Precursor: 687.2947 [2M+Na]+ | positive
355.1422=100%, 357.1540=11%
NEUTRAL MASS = 332.1525
FORMULA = C21H20N2O2
FRAGMENTS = 355.1422 C21H20N2NaO2+
INSTRUMENT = Bruker timsTOF Pro 2
COLLISION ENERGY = 20/40/60 eV combined
CCS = 267.5
